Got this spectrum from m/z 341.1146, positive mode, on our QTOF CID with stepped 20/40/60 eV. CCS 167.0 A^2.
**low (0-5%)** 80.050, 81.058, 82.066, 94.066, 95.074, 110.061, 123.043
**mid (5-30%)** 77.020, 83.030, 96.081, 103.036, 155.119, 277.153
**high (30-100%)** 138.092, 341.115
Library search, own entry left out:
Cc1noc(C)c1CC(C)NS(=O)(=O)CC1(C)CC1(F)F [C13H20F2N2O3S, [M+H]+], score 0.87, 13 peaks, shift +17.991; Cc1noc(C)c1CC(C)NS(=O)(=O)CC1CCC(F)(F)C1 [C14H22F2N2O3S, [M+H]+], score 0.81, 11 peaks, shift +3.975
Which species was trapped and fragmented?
[M+H]+
Formula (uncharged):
C13H19F3N2O3S
Parent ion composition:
C13H20F3N2O3S+
Exercise: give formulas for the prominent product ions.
103.036 C5H5F2+, 96.081 C6H10N+, 77.020 C3H3F2+
What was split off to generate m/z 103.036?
C8H15FN2O3S
What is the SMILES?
Cc1noc(C)c1CC(C)NS(=O)(=O)CC1(C(F)(F)F)CC1
